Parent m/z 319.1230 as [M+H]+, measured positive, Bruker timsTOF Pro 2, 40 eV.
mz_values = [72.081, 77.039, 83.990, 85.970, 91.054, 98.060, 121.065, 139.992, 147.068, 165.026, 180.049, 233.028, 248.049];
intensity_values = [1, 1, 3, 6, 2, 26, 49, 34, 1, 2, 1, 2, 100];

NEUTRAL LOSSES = C4H9N (pyrrolidine) to 248.049
FORMULA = C15H18N4O2S
RDBE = 9
SMILES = COc1cccc(Cc2nnc(NC(=O)N3CCCC3)s2)c1
NAME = N-{5-[(3-methoxyphenyl)methyl]-1,3,4-thiadiazol-2-yl}pyrrolidine-1-carboxamide
